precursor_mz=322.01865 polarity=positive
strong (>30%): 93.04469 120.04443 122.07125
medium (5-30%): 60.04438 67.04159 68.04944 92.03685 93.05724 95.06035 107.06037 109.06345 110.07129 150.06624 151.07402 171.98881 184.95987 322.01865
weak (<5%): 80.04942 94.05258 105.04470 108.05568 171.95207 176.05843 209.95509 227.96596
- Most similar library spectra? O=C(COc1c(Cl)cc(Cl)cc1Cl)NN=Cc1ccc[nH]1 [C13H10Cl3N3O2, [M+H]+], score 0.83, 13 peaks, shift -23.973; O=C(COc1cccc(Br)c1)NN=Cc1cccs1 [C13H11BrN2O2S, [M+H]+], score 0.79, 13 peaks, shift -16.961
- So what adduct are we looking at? [M+H]+
- Give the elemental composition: C13H12BrN3O2
- Key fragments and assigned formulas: 122.07125 C6H8N3+, 120.04443 C7H6NO+, 93.04469 C5H5N2+
- Predicted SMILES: c1c[nH]c(C=NNC(=O)COc2ccc(Br)cc2)c1
- Instrument: Orbitrap ID-X
- Energy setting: NCE 30
